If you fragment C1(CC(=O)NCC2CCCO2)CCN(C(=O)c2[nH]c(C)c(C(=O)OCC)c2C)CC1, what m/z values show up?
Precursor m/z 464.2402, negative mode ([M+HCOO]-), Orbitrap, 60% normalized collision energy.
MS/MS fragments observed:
41.998:19[CNO-] 94.065:17[C6H8N-] 112.076:8[C6H10NO-] 124.076:11[C7H10NO-] 137.071:55[C7H9N2O-] 141.102:100[C7H13N2O-] 166.086:49[C9H12NO2-] 181.061:11[C8H9N2O3-] 191.081:6[C10H11N2O2-] 196.133:5[C11H18NO2-] 209.092:92[C10H13N2O3-] 221.092:5[C11H13N2O3-] 225.159:41[C12H21N2O2-] 235.107:16[C12H15N2O3-] 317.149:6[C17H21N2O4-] 418.233:13[C22H32N3O5-]
